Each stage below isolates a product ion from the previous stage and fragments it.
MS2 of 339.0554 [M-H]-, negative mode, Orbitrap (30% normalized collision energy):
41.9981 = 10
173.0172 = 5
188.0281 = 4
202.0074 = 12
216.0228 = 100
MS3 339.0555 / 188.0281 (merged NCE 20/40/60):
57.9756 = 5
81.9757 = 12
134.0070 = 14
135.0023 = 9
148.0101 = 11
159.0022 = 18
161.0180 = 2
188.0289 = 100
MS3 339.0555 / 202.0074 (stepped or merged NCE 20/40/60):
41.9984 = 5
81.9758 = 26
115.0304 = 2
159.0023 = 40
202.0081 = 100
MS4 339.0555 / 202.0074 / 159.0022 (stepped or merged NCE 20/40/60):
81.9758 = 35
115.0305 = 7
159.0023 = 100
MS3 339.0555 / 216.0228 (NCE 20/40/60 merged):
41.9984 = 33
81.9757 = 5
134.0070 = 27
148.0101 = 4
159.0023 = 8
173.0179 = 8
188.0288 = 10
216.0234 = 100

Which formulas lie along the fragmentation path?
C16H11N4O3S-, minus C7H5NO3 gives C9H6N3S-
C16H11N4O3S-, minus C7H7NO2 gives C9H4N3OS-, minus CHNO gives C8H3N2S-
C16H11N4O3S-, minus C6H5NO2 gives C10H6N3OS-
{"formula": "C16H12N4O3S", "smiles": "O=C(Cn1cnc2c(sc3ncccc32)c1=O)NCc1ccco1"}
